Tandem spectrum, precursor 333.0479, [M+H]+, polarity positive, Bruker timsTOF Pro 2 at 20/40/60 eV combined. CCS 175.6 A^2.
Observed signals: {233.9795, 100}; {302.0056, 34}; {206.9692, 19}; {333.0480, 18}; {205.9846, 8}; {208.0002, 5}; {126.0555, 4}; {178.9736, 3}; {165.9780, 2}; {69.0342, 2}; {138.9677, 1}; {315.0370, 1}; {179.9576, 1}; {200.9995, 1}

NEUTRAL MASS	332.0402
PRECURSOR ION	C14H13N4O2S2+
FRAGMENTS	302.0056 C13H8N3O2S2+; 233.9795 C9H4N3OS2+; 208.0002 C8H6N3S2+; 205.9846 C8H4N3S2+; 126.0555 C6H8NO2+
NEUTRAL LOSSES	CH5N (methylamine) to 302.0056
FORMULA	C14H12N4O2S2
RDBE	11
GROUPS	amide; benzene ring; thiazole
SMILES	CNC(=O)C1(C(=O)Nc2nc3ccc4scnc4c3s2)CC1
